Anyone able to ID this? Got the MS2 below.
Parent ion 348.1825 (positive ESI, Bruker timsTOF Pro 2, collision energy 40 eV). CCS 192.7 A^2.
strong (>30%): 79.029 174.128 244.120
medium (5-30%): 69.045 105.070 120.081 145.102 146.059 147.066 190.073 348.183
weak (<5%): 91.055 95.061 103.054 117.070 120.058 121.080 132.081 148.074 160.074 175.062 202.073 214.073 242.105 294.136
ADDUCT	[M+H]+
NEUTRAL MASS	347.1746
FRAGMENTS	244.120 C12H14N5O+, 174.128 C12H16N+, 79.029 C4H3N2+
DIAGNOSTIC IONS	91.055 = benzyl/tropylium
FORMULA	C20H21N5O
GROUPS	amide, benzene ring, imidazole
SMILES	CC(c1ccccc1)N(CC1CC1)C(=O)c1ccc(-n2ccnc2)nn1
